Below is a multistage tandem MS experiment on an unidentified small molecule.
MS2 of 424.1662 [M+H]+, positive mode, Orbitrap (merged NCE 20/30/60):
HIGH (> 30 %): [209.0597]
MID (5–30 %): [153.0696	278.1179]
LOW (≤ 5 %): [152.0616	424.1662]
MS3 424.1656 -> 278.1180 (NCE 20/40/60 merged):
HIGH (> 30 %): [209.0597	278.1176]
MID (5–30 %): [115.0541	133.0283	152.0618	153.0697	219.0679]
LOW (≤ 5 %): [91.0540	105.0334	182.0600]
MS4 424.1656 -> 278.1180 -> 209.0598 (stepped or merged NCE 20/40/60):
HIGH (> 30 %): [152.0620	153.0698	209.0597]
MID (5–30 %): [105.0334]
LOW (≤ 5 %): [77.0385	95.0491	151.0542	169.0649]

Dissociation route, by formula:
C26H22N3O3+ -(C8H6N2O)-> C18H16NO2+ -(C4H7N)-> C14H9O2+
Q: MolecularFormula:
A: C26H21N3O3
Q: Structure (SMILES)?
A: O=C(c1ccccc1)c1ccccc1C(=O)N1CCC(Oc2cnc3ccccc3n2)C1
Q: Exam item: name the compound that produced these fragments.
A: 2-{[1-(2-benzoylbenzoyl)pyrrolidin-3-yl]oxy}quinoxaline
